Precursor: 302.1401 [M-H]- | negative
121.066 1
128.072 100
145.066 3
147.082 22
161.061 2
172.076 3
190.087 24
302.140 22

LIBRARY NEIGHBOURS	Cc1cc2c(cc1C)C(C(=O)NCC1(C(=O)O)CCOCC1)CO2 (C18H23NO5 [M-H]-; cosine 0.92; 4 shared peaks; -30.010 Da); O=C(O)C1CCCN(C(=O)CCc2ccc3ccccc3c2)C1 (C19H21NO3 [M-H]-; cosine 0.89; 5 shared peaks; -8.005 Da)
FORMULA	C17H21NO4
PRECURSOR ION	C17H20NO4-
FRAGMENTS	190.087 C11H12NO2-; 147.082 C10H11O-; 128.072 C6H10NO2-
SMILES	Cc1cc2c(cc1C)C(C(=O)NC1(CC(=O)O)CCC1)CO2
INSTRUMENT	Bruker timsTOF Pro 2
COLLISION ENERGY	20/40/60 eV combined
CCS	176.3
